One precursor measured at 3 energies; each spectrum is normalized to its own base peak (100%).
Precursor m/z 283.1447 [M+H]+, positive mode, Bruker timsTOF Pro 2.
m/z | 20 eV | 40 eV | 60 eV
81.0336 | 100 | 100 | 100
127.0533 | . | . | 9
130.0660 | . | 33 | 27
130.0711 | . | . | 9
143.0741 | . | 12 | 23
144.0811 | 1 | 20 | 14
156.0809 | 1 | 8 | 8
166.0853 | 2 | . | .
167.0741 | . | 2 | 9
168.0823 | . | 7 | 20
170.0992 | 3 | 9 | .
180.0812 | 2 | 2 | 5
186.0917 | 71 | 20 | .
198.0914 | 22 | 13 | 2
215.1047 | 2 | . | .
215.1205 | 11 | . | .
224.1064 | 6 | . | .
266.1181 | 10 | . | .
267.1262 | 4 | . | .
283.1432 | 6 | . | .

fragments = 266.1181 C17H16NO2+; 198.0914 C13H12NO+; 186.0917 C12H12NO+; 168.0823 C12H10N+; 144.0811 C10H10N+; 143.0741 C10H9N+; 130.0660 C9H8N+; 81.0336 C5H5O+
formula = C17H18N2O2
smiles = O=C(CCCc1c[nH]c2ccccc12)NCc1ccco1
name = N-[(furan-2-yl)methyl]-4-(1H-indol-3-yl)butanamide
